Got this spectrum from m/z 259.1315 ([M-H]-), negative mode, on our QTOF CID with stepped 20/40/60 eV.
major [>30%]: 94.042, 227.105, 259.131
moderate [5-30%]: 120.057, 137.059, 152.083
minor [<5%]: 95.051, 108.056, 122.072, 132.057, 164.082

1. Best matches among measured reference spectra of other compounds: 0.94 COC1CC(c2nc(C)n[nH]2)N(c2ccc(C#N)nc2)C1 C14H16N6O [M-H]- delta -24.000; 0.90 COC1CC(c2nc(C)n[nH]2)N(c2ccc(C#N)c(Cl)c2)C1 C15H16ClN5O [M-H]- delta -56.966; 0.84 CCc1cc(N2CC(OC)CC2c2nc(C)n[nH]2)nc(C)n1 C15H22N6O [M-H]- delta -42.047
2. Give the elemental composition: C12H16N6O
3. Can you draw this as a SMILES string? COC1CC(c2nc(C)n[nH]2)N(c2cnccn2)C1
